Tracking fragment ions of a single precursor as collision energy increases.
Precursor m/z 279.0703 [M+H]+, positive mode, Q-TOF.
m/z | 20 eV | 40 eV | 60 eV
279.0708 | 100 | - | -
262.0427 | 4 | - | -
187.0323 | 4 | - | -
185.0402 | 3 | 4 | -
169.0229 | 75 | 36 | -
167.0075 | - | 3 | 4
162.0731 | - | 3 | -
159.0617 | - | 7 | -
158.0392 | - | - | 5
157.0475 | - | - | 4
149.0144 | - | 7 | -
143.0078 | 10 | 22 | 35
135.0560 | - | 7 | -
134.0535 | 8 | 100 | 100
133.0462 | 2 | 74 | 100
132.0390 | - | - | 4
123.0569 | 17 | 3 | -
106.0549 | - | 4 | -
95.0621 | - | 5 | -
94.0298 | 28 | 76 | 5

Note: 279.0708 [C14H13ClFN2O+] is the top peak at low CE, replaced by 133.0462 [C9H6F+] once the energy is high.
FRAGMENTS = 169.0229 C9H7ClF+, 143.0078 C7H5ClF+, 134.0535 C9H7F+, 133.0462 C9H6F+, 94.0298 C5H4NO+
FORMULA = C14H12ClFN2O
SMILES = N#CC1(C(=O)NC2CC2c2ccc(Cl)c(F)c2)CC1
